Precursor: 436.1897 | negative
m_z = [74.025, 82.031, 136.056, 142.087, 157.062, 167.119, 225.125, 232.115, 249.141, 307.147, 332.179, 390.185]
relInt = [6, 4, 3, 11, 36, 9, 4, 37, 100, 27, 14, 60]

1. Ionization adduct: [M+HCOO]-
2. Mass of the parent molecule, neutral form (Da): 391.1907
3. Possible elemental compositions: C20H26FN3O4 (+1.9 ppm), C13H23F2N9O3 (+5.9 ppm), C20H29ClF3NO (+6.4 ppm), C17H30FN3O4S (-6.7 ppm); 76 CHNOPSFCl formulas within 10 ppm
4. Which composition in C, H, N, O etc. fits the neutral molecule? C20H26FN3O4
5. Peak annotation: 390.185 C20H25FN3O4-; 332.179 C18H23FN3O2-; 307.147 C16H20FN2O3-; 249.141 C14H18FN2O-; 232.115 C14H15FNO-; 167.119 C9H15N2O-; 157.062 C6H9N2O3-; 142.087 C7H12NO2-
6. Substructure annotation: amide, lactam, benzene ring, piperidine, morpholine, aryl fluoride
7. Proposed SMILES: C1CC(C(=O)NCc2ccc(C)c(F)c2)CCN1C(=O)CN1CCOCC1=O
8. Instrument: Bruker timsTOF Pro 2
9. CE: 40 eV
10. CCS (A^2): 205.6
